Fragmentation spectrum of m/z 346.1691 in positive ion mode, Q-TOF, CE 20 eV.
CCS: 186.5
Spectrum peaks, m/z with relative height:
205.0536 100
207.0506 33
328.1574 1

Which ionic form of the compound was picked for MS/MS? [M+H]+. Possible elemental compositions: C16H25ClFN3O2 (-0.3 ppm), C19H24ClN3O (+3.0 ppm), C13H26ClF2N3O3 (-3.6 ppm), C9H22ClF2N9O (+4.2 ppm); 48 CHNOPSFCl formulas within 10 ppm. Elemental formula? C19H24ClN3O. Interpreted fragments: 205.0536 C11H10ClN2+. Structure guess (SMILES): Clc1ccccc1-n1cc(CNCC(O)(C2CC2)C2CC2)c(C)n1.
